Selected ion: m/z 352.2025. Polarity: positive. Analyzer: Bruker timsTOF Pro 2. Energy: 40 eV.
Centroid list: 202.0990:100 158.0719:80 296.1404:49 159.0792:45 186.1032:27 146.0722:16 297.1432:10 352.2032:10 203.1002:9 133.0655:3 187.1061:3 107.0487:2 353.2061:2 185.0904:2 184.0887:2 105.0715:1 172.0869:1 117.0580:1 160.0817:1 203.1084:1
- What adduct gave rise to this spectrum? [M+H]+
- Major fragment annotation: 296.1404 C17H18N3O2+; 202.0990 C11H12N3O+; 186.1032 C11H12N3+; 159.0792 C11H11O+; 158.0719 C9H8N3+; 146.0722 C8H8N3+; 133.0655 C9H9O+
- How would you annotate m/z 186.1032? C11H12N3+
- What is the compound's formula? C21H25N3O2
- Annotated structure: OC(COc1ccc(C(C)(C)C)cc1)Cn1nccc1-c1cccnc1
